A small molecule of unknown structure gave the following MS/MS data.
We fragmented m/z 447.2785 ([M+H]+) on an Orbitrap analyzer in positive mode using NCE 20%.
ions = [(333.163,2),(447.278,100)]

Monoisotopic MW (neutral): 446.2715. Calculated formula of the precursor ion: C24H39N4O2S+. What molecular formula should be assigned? C24H38N4O2S. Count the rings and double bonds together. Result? 8. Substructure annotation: amide; tertiary amine; piperidine; piperazine; thiophene. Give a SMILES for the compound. CCN1CCN(CCNC(=O)C2CCc3sc(C(=O)N4CCC(C)CC4)cc3C2)CC1.
